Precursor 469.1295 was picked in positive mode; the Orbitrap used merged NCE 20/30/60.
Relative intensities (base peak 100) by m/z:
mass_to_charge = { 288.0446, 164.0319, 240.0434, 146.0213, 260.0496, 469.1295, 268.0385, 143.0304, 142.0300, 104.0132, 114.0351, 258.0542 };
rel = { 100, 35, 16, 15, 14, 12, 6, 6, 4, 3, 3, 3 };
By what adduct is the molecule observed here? [M+H]+. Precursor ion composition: C21H18F5N4O3+. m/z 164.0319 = C6H5F3NO+. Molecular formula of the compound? C21H17F5N4O3. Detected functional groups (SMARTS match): aniline nitrogen, benzene ring, pyridine, pyrimidine, trifluoromethyl, aryl fluoride. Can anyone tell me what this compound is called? Lp-PLA2-IN-1. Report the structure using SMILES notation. CN1CCCn2c1cc(OCc1cc(F)c(Oc3ccc(C(F)(F)F)nc3)c(F)c1)nc2=O.
